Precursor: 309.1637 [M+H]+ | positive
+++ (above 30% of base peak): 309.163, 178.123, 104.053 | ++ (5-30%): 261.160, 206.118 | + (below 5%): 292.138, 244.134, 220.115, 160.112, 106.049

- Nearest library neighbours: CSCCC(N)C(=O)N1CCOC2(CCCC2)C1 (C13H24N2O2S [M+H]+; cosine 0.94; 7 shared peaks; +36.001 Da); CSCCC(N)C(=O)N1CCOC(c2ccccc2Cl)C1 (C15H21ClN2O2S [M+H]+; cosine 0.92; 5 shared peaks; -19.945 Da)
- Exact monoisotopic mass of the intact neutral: 308.1558
- Formula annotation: C16H24N2O2S
- Major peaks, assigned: 261.160 C15H21N2O2+; 178.123 C11H16NO+; 104.053 C4H10NS+
- What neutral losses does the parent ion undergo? CH4S (methanethiol) to 261.160
- SMILES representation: CSCCC(N)C(=O)N1CCOC(c2ccccc2C)C1
- Name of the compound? 2-amino-1-[2-(2-methylphenyl)morpholin-4-yl]-4-(methylsulfanyl)butan-1-one
- Instrument: Bruker timsTOF Pro 2
- Which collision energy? 20 eV
- CCS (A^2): 168.3
